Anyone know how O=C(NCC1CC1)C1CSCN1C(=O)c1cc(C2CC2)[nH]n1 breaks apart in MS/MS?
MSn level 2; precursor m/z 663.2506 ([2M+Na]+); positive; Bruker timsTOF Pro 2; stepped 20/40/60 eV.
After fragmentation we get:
Dominant, >30%: 151.1236,343.1201. Minor, <5%: 133.0654,139.1233.
CCS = 256.2
